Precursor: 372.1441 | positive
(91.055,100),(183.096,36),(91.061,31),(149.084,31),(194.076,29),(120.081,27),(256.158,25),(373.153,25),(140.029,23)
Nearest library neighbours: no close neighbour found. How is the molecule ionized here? [M+Na]+. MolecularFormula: C19H19N5O2. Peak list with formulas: 120.081 C8H10N+, 91.055 C7H7+. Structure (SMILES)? N(Cc1nnc(-c2ccccc2)o1)c1ccccc1CN1CCNC1=O. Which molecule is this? 1-[(2-{[(5-phenyl-1,3,4-oxadiazol-2-yl)methyl]amino}phenyl)methyl]imidazolidin-2-one. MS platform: Bruker timsTOF Pro 2. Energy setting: 40 eV. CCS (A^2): 188.7.
